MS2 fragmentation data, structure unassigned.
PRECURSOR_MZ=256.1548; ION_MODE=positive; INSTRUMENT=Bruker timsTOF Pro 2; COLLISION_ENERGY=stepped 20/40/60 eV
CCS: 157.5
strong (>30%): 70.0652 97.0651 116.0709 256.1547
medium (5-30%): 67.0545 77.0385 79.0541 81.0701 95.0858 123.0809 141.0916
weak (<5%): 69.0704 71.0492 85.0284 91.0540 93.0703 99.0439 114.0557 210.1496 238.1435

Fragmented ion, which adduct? [M+H]+
neutral_monoisotopic_mass: 255.1471
Peak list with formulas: 141.0916 C8H13O2+; 116.0709 C5H10NO2+; 97.0651 C6H9O+; 95.0858 C7H11+; 70.0652 C4H8N+
Assign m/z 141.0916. C8H13O2+
Assigned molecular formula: C13H21NO4
Groups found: carboxylic acid; amide; pyrrolidine
Any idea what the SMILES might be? O=C(O)C1CCCN1C(=O)CCC1CCCOC1
